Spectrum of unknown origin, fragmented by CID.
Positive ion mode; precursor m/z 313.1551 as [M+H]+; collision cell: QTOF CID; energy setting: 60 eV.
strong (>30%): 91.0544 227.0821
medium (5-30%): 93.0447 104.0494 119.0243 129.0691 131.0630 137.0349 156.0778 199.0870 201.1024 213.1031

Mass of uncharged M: 312.1474. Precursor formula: C18H21N2O3+. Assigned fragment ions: 227.0821 C13H11N2O2+; 119.0243 C6H3N2O+; 91.0544 C7H7+. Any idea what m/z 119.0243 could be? C6H3N2O+. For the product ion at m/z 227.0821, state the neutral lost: C5H10O. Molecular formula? C18H20N2O3. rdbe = 10. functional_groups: amide, alcohol, benzene ring, pyridine. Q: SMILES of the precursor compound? Cc1ccc(Oc2ccc(NC(=O)C3(CO)CCC3)cn2)cc1.
